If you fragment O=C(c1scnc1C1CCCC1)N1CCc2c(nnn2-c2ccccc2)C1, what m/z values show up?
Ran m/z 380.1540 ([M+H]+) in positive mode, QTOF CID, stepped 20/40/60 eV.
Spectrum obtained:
91.0551, 8; 118.0661, 8; 128.0566, 5; 130.0663, 4; 135.0273, 11 (C8H7S+); 136.0233, 5 (C7H6NS+); 152.0538, 4 (C8H10NS+); 156.0814, 17; 162.0381, 28 (C9H8NS+); 180.0488, 44 (C9H10NOS+); 209.0754, 5 (C10H13N2OS+); 380.1549, 100 (C20H22N5OS+)
